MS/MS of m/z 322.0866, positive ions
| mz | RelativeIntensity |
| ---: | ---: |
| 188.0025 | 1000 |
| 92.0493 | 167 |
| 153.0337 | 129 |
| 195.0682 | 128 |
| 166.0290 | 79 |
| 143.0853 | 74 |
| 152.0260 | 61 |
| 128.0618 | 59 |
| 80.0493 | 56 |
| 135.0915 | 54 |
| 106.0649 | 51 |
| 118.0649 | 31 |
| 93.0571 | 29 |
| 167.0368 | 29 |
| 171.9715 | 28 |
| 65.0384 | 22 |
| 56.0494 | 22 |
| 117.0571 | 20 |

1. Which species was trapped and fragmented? [M+H]+
2. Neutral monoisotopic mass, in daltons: 321.0800
3. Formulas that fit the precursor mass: C6H15Cl2F2N9 (-0.7 ppm), C10H18ClF2NO6 (+0.8 ppm), C16H17Cl2N3 (-2.0 ppm), C12H20NO5PS (-2.0 ppm), C12H17FNO6P (+4.9 ppm); 37 CHNOPSFCl formulas within 5 ppm
4. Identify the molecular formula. C16H17Cl2N3
5. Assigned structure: c1(Cl)c(Cl)cccc1N1CCN(Cc2ccncc2)CC1
6. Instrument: Orbitrap ID-X
7. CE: 60% (normalized)
